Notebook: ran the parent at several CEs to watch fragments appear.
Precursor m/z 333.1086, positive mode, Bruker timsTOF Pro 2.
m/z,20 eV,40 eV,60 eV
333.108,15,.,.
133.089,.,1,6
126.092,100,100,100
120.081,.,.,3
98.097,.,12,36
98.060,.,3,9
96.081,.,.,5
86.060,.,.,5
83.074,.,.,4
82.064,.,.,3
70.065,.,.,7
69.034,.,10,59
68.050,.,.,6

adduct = [M+H]+
fragments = 126.092 C7H12NO+; 98.097 C6H12N+; 69.034 C4H5O+
formula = C14H18F2N2O3S
smiles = CC(CN1CCCC1=O)Nc1ccc(S(=O)(=O)C(F)F)cc1
name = 1-{2-[(4-difluoromethanesulfonylphenyl)amino]propyl}pyrrolidin-2-one
